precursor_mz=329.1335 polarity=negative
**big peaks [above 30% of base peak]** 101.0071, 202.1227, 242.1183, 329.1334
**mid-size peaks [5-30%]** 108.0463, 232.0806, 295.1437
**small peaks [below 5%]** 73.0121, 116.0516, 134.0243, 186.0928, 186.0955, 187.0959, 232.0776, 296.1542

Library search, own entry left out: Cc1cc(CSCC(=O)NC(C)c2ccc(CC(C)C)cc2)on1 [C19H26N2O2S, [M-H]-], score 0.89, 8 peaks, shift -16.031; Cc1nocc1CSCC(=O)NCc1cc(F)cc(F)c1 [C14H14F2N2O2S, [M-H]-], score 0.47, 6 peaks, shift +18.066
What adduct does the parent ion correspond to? [M-H]-
What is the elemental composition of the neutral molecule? C18H22N2O2S
rdbe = 9
What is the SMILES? C(SCC(=O)NC(c1ccc(C)cc1)C1CC1)c1cc(C)no1
Instrument: Bruker timsTOF Pro 2
Which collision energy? stepped 20/40/60 eV
CCS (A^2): 182.2
